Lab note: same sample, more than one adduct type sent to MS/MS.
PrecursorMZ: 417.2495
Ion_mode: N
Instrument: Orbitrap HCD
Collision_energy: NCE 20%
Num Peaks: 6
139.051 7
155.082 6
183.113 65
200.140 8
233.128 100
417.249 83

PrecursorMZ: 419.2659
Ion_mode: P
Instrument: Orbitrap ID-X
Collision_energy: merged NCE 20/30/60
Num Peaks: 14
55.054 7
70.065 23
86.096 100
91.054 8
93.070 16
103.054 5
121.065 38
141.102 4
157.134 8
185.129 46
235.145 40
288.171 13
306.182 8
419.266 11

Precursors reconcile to 418.2568 from 417.2495 as [M-H]-; 418.2586 from 419.2659 as [M+H]+.
Give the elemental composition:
C22H34N4O4
Which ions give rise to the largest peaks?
from the [M-H]- precursor, 233.128 C13H17N2O2-; 200.140 C9H18N3O2-; 183.113 C9H15N2O2-; 155.082 C7H11N2O2-; 139.051 C6H7N2O2-
To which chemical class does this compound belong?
Amino acids, peptides, and analogues
Assigned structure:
CC=CC=CC=CC(=O)N(C)C(C(=O)NC(C)C(=O)N1CCCC1C(N)=O)C(C)C
